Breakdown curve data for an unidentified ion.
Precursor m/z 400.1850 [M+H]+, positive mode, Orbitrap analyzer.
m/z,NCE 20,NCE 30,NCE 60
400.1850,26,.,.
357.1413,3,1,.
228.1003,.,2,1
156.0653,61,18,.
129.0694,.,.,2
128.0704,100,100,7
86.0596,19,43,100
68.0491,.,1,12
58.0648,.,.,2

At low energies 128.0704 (C6H10NO2+) dominates the spectrum; 86.0596 (C4H8NO+) does so at high energies.
FORMULA: C19H24F3N3O3
SMILES: CC(=O)N1CC(O)CC1C(=O)NC1CN(CC(F)(F)F)CC1c1ccccc1
